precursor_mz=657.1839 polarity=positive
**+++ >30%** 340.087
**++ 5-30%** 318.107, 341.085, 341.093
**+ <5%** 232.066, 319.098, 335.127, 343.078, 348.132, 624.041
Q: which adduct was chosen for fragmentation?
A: [2M+Na]+
Q: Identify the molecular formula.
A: C16H13F2N3O2
Q: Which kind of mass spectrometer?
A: Bruker timsTOF Pro 2
Q: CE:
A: 20/40/60 eV combined
Q: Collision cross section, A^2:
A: 230.9
